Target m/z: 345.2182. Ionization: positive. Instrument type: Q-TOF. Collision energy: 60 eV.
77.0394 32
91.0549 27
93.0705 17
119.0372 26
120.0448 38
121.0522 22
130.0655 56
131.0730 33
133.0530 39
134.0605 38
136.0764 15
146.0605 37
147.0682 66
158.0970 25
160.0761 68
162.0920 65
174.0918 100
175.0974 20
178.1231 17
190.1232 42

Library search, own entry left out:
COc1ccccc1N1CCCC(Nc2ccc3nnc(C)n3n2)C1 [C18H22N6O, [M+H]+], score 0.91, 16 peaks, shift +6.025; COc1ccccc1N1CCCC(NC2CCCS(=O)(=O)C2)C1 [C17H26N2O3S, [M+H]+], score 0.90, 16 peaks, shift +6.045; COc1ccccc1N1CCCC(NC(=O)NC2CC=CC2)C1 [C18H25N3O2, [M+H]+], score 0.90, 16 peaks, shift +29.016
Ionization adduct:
[M+H]+
Best-fit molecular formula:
C20H28N2O3
Label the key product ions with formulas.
190.1232 C12H16NO+, 174.0918 C11H12NO+, 162.0920 C10H12NO+, 160.0761 C10H10NO+, 147.0682 C9H9NO+, 134.0605 C8H8NO+, 133.0530 C8H7NO+, 130.0655 C9H8N+
What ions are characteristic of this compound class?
77.0394 = phenyl
IHD?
8
Tentative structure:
COc1ccccc1N1CCCC(NC(=O)C2(C)CC3CCC2O3)C1
